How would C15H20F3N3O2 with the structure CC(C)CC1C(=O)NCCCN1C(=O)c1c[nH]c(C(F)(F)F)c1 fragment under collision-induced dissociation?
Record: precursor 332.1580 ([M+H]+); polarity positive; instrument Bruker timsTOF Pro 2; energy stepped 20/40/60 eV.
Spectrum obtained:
Intense, > 30 %:
142.011 / 162.017 / 219.074 / 304.163
Moderate, 5–30 %:
143.155 / 171.150 / 332.159
Faint, ≤ 5 %:
100.113
